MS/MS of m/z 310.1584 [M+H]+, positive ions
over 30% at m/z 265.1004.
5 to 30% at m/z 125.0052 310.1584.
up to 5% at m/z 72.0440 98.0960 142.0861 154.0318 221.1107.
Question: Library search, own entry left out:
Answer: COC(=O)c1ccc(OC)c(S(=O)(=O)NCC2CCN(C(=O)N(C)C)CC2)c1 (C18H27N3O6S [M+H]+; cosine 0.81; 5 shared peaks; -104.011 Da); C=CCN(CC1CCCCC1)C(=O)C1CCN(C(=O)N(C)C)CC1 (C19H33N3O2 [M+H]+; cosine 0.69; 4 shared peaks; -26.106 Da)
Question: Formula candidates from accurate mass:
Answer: C15H23N3O2S (+0.1 ppm), C14H25ClFNO3 (+1.4 ppm), C15H20F5N (-1.5 ppm); 11 CHNOPSFCl formulas within 5 ppm
Question: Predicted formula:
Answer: C15H23N3O2S
Question: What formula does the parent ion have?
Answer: C15H24N3O2S+
Question: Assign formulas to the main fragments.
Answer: 265.1004 C13H17N2O2S+, 125.0052 C6H5OS+, 98.0960 C6H12N+
Question: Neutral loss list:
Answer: C2H7N (dimethylamine or ethylamine) to 265.1004
Question: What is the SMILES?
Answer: Cc1csc(C(=O)NCC2CCN(C(=O)N(C)C)CC2)c1
Question: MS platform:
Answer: Orbitrap ID-X
Question: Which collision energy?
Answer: NCE 20
